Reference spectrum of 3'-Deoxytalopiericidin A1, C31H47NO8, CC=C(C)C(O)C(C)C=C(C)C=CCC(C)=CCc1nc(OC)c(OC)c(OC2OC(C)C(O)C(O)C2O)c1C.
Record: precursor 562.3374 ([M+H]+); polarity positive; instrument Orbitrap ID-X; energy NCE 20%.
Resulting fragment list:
ABUNDANT, 30-100%: [398.2694	416.2799]
LOW ABUNDANCE, 0-5%: [332.2219	161.1323]
